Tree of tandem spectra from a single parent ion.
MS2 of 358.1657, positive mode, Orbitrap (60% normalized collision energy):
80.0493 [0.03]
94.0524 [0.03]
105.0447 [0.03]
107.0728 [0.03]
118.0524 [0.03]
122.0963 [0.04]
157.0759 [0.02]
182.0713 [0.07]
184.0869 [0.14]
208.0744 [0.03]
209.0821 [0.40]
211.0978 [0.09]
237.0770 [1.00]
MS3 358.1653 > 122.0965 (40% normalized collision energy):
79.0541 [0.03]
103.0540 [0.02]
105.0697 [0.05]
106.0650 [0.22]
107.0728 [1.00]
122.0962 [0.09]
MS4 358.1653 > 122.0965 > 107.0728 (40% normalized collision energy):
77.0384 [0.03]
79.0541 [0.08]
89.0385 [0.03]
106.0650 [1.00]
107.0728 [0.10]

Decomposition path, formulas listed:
C21H20N5O+ -(C13H8N4O)-> C8H12N+ -(CH3)-> C7H9N+
1. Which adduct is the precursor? [M+H]+
2. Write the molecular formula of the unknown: C21H19N5O
3. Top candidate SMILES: Cc1ccc(NC(=O)Nc2c(-c3ccncc3)nc3ccccn23)cc1C
4. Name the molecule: 1-(3,4-DIMETHYLPHENYL)-3-[2-(PYRIDIN-4-YL)IMIDAZO[1,2-A]PYRIDIN-3-YL]UREA
